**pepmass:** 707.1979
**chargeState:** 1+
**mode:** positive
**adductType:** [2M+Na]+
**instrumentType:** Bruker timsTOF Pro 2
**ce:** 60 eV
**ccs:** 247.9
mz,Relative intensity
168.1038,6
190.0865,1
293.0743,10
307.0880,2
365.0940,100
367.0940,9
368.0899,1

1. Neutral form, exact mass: 342.1050
2. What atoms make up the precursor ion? C30H38F2N4NaO8S2+
3. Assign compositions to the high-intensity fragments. 365.0940 C15H19FN2NaO4S+
4. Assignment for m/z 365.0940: C15H19FN2NaO4S+
5. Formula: C15H19FN2O4S
6. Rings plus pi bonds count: 7
7. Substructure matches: lactone, tertiary amine, sulfonamide, benzene ring, piperidine, aryl fluoride
8. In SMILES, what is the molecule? O=C1OCCC1N1CCCC(NS(=O)(=O)c2cccc(F)c2)C1
